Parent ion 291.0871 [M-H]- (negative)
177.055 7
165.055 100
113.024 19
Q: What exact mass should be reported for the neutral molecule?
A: 292.0947
Q: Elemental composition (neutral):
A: C15H16O6
Q: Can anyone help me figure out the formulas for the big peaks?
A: 177.055 C10H9O3-; 165.055 C9H9O3-; 113.024 C5H5O3-
Q: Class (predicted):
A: Organooxygen compounds / Carbonyl compounds
Q: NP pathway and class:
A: Polyketides; Phloroglucinols; Dimeric phloroglucinols
Q: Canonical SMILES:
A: CC(=O)c1cc(C)c(O)c(CC2=C(O)C(C)OC2=O)c1O
Q: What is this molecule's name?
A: Peniphenone D
Q: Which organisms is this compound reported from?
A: Penicillium dipodomyicola
Q: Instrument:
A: Orbitrap ID-X
Q: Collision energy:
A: NCE 30
